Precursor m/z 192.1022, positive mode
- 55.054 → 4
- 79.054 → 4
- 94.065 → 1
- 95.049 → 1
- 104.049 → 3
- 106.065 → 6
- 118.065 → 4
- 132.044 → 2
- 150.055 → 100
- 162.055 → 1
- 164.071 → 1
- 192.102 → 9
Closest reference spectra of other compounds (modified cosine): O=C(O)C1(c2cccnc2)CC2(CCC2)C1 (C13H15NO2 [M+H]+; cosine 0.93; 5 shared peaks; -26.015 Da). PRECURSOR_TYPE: [M+H]+. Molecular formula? C11H13NO2. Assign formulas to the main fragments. 150.055 C8H8NO2+; 118.065 C8H8N+; 106.065 C7H8N+; 104.049 C7H6N+; 79.054 C6H7+; 55.054 C4H7+. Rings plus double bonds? 6. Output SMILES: O=C(O)c1cccc(N2CCCC2)c1. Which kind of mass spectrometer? Orbitrap ID-X. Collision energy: NCE 45.
